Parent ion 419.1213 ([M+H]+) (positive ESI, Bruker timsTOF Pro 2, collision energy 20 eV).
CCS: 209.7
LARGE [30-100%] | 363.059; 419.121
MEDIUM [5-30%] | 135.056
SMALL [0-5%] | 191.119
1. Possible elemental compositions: C13H19ClF4N6O3 (-0.7 ppm), C19H22N4O3S2 (+1.7 ppm), C19H16F6N2O2 (+5.8 ppm), C15H25ClF6O2S (-6.6 ppm), C13H20FN8O3PS (+9.4 ppm); 233 CHNOPSFCl formulas within 10 ppm
2. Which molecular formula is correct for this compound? C19H22N4O3S2
3. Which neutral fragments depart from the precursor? C4H8 (butene) to 363.059
4. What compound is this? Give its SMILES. C1CC1c1cc(C(=O)Nc2nc3ccc(S(C)(=O)=O)cc3s2)nn1C(C)(C)C
